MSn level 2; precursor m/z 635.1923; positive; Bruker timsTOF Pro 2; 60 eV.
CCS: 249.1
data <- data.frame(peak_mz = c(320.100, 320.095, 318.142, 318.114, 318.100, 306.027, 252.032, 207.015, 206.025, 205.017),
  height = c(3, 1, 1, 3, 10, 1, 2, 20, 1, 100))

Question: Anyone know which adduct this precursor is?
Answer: [2M+H]+
Question: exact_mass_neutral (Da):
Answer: 317.0931
Question: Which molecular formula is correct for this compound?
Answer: C16H16ClN3O2
Question: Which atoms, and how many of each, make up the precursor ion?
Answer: C32H33Cl2N6O4+
Question: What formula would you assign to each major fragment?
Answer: 318.100 C16H17ClN3O2+, 205.017 C10H6ClN2O+
Question: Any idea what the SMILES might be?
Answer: O=C(c1cnn(-c2ccccc2Cl)c1)N1CC2CC2(CO)C1
